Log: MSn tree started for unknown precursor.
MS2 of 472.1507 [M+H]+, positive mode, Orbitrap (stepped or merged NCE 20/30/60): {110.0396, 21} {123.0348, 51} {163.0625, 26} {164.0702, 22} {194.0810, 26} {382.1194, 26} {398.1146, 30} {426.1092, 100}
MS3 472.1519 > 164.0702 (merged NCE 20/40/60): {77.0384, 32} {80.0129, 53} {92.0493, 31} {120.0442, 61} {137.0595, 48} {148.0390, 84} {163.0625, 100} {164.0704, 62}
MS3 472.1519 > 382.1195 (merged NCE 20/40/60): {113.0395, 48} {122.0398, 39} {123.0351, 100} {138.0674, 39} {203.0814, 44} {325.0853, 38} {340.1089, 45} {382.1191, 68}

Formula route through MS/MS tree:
C23H23FN3O7+ -(C14H13FN2O5)-> C9H10NO2+
C23H23FN3O7+ -(C3H6O3)-> C20H17FN3O4+
Neutral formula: C23H22FN3O7. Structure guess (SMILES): CCOC(=O)c1nn(-c2ccc(F)cc2)c(=O)cc1OCC(=O)Nc1ccc(OC)cc1OC.
